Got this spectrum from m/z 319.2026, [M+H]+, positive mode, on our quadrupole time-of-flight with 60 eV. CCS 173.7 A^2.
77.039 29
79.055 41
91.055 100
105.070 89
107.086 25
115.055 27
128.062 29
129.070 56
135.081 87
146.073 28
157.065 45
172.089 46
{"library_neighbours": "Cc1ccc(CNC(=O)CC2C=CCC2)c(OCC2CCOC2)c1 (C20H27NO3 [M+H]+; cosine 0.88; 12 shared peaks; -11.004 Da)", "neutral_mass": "318.1943", "formula": "C18H26N2O3", "fragments": "172.089 C12H12O+; 157.065 C11H9O+; 135.081 C9H11O+; 129.070 C10H9+; 128.062 C10H8+; 105.070 C8H9+; 91.055 C7H7+; 79.055 C6H7+", "diagnostic_ions": "91.055 = benzyl/tropylium; 77.039 = phenyl", "smiles": "Cc1ccc(CNC(=O)N(C)C2CC2)c(OCC2CCOC2)c1", "name": "3-cyclopropyl-3-methyl-1-({4-methyl-2-[(oxolan-3-yl)methoxy]phenyl}methyl)urea"}
